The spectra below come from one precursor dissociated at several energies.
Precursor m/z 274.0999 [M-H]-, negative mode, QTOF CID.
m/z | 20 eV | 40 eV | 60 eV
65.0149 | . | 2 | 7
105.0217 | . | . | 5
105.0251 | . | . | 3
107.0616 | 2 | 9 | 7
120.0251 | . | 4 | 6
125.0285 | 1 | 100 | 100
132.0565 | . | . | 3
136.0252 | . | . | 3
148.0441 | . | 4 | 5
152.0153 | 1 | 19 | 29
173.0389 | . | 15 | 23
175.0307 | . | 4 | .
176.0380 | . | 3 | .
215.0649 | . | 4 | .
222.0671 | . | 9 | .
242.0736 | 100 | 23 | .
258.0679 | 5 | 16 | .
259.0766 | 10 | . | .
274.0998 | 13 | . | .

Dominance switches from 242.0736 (C13H9FN3O-) to 125.0285 (C6H4FNO-) across the collision energy range.
{"fragments": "259.0766 C13H10FN3O2-; 258.0679 C13H9FN3O2-; 242.0736 C13H9FN3O-; 152.0153 C7H3FNO2-; 125.0285 C6H4FNO-", "formula": "C14H14FN3O2", "smiles": "COc1cc(F)ccc1NC(=O)c1cc(C2CC2)[nH]n1"}
